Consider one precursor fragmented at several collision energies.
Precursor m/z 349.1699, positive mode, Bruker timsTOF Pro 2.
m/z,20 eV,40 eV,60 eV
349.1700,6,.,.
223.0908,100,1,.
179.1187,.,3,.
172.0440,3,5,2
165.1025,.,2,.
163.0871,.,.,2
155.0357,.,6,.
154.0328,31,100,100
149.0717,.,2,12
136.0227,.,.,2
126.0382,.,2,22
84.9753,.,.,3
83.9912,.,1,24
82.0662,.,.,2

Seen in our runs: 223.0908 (C11H15N2OS+) tops the low-energy scan, 154.0328 (C7H8NOS+) tops the high-energy scan.
How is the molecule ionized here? [M+H]+
Assign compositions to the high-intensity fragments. 223.0908 C11H15N2OS+; 154.0328 C7H8NOS+; 149.0717 C8H9N2O+; 126.0382 C6H8NS+; 83.9912 C3H2NS+
Neutral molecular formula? C17H24N4O2S
Please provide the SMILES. COc1c(C2CCCN2C(=O)c2csc(C(C)C)n2)c(C)nn1C
